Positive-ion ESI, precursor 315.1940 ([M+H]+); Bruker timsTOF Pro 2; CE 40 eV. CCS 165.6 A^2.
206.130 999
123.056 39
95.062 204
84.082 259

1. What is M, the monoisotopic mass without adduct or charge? 314.1855
2. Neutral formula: C16H22N6O
3. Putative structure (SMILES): Cn1nccc1CC(=O)N1CCCC1Cn1cc(C2CC2)nn1
